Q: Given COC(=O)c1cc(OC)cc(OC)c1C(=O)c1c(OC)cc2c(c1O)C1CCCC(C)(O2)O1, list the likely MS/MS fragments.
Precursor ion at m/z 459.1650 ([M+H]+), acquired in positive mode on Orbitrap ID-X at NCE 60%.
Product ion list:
strong (>30%): 223.0603 [C11H11O5+]
medium (5-30%): 195.0653 [C10H11O4+] 180.0420 [C9H8O4+] 193.0497 [C10H9O4+] 150.0313 [C8H6O3+] 152.0469 [C8H8O3+]
weak (<5%): 165.0548 [C9H9O3+] 164.0470 [C9H8O3+] 135.0442 [C8H7O2+] 198.0524
